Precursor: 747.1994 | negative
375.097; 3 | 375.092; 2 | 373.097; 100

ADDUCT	[2M-H]-
NEUTRAL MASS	374.1033
FORMULA	C19H19ClN2O4
INSTRUMENT	Bruker timsTOF Pro 2
COLLISION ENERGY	20 eV
CCS	258.2
